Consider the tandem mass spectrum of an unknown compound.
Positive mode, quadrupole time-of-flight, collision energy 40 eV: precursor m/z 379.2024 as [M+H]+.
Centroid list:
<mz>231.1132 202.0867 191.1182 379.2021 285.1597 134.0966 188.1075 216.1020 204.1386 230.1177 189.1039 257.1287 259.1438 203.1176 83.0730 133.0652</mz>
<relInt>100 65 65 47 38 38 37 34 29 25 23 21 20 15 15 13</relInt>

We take [M+H]+, so the intact neutral weighs 379.2024 - 1.0073 = 378.1951 Da.
Candidates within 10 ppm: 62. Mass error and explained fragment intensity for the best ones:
C16H26N8OS +0.3 ppm, 100%
C20H27FN2O4 -1.0 ppm, 100%
C23H26N2O3 +2.1 ppm, 100%
Equal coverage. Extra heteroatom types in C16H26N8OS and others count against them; C23H26N2O3 stands (+2.1 ppm, RDBE 12).
What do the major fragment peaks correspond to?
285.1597 C17H21N2O2+, loss of C6H6O
231.1132 C13H15N2O2+, loss of C10H12O
202.0867 C12H12NO2+, loss of C11H15NO
191.1182 C11H15N2O+, loss of C12H12O2
134.0966 C9H12N+, loss of C14H15NO3
Bond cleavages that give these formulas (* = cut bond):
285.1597 *C1CCN(C2CC(=O)N(c3c(C)cccc3C)C2=O)CC1
202.0867 *C1CC(=O)N(c2c(C)cccc2C)C1=O
Spectrum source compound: Cc1cccc(C)c1N1C(=O)CC(N2CCC(c3ccc(O)cc3)CC2)C1=O, C23H26N2O3.
